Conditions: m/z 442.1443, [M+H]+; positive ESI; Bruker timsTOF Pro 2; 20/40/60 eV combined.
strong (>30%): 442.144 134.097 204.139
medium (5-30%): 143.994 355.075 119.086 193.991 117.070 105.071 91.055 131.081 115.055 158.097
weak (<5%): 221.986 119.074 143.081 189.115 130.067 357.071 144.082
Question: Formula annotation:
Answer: C20H25F2N3O2S2
Question: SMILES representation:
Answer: Cc1ccc(C(CN2CCOCC2)NC(=O)Cc2sc(SC(F)F)nc2C)cc1
